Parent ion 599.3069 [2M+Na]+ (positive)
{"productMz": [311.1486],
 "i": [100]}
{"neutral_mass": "288.1586", "formula": "C15H20N4O2", "rdbe": "8", "instrument": "Bruker timsTOF Pro 2", "collision_energy": "40 eV", "ccs": "245.6"}
